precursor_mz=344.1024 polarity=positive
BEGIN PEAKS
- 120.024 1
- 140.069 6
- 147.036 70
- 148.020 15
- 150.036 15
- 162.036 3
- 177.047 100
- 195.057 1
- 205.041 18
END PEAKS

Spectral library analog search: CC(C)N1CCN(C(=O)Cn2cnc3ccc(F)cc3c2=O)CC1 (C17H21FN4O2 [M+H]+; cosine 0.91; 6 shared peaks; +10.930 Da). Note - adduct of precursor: [M+H]+. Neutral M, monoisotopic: 343.0944. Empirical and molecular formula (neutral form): C15H13F4N3O2. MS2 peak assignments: 205.041 C10H6FN2O2+; 140.069 C5H9F3N+. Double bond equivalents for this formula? 9. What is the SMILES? O=C(Cc1nc2cc(F)ccc2c(=O)[nH]1)N(CC(F)(F)F)C1CC1. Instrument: Bruker timsTOF Pro 2. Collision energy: 40 eV. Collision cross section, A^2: 172.2.
